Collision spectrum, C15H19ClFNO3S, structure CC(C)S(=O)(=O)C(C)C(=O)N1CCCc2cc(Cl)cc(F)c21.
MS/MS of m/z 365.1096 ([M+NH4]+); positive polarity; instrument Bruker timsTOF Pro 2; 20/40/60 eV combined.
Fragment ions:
> 30 %: 186.049,348.085. 5–30 %: 120.996,158.017,163.044,184.032,231.999.
CCS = 266.8
